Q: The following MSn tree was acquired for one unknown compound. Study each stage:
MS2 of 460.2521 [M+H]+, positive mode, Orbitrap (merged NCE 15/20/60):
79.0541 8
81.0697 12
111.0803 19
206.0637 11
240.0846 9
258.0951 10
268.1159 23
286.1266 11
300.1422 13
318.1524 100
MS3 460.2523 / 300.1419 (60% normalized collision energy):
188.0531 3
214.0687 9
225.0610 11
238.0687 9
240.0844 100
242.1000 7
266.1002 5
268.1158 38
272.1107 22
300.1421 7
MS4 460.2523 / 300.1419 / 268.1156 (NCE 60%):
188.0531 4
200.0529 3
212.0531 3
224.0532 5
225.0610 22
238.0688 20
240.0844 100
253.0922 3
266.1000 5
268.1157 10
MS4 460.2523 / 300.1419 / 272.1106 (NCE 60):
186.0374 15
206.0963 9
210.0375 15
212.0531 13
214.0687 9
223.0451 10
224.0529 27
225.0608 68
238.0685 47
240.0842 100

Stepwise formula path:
C26H38NO4S+, minus C8H16O3 gives C18H22NOS+, minus CH4O gives C17H18NS+
C26H38NO4S+, minus C8H16O3 gives C18H22NOS+, minus C2H4 gives C16H18NOS+
FORMULA	C26H37NO4S
SMILES	c1c(C2=CCCCC2)sc(C(=O)O)c1N(C(=O)C1CCC(C)CC1)C1CCC(OC)CC1
